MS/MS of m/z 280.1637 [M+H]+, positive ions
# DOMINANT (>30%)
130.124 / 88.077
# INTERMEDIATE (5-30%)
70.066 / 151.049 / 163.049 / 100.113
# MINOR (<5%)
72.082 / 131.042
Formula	C12H20F3N3O
Fragments	130.124 C7H16NO+, 88.077 C4H10NO+, 70.066 C4H8N+
Smiles	CC(O)CN(Cc1nccn1CC(F)(F)F)C(C)C
Name	1-[(propan-2-yl)({[1-(2,2,2-trifluoroethyl)-1H-imidazol-2-yl]methyl})amino]propan-2-ol
Instrument	Bruker timsTOF Pro 2
Collision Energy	40 eV
Ccs	158.1
